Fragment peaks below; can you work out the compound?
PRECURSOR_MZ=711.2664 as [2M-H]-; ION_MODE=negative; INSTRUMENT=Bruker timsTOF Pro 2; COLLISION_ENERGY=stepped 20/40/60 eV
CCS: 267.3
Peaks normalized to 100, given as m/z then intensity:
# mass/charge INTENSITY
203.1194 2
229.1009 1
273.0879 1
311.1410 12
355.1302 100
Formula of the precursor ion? C38H39N4O10-. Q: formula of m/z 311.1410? C18H19N2O3-. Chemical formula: C19H20N2O5. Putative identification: 1-[4-(5-methylfuran-2-amido)benzoyl]piperidine-4-carboxylic acid. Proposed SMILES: C(=O)(c1ccc(NC(=O)c2ccc(C)o2)cc1)N1CCC(C(=O)O)CC1.
